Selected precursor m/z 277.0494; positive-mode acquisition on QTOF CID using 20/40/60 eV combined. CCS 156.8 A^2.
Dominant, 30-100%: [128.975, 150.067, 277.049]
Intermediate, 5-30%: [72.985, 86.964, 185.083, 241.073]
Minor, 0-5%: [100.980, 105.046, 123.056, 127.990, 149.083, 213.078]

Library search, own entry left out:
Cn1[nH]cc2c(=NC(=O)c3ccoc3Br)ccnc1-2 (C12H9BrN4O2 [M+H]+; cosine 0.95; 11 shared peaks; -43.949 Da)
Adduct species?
[M+H]+
Candidate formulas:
C17H8O4 (-0.5 ppm), C12H9ClN4O2 (+2.6 ppm), C12H11F3O2S (-3.8 ppm), C6H11ClF2N4O4 (-5.7 ppm); 56 CHNOPSFCl formulas within 10 ppm
Formula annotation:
C12H9ClN4O2
What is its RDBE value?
10
Output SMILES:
Cn1[nH]cc2c(=NC(=O)c3ccoc3Cl)ccnc1-2
